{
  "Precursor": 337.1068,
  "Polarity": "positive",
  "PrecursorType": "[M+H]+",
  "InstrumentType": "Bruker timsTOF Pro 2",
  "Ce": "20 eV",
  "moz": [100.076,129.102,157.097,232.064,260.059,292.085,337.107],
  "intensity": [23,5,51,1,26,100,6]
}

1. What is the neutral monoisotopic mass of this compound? 336.0989
2. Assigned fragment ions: 292.085 C14H15ClN3O2+, 260.059 C13H11ClN3O+, 157.097 C7H13N2O2+
3. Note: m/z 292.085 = C14H15ClN3O2+
4. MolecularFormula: C15H17ClN4O3
5. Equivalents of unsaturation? 9
6. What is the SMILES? COC1CC(C(N)=O)N(Cc2nnc(-c3ccccc3Cl)o2)C1
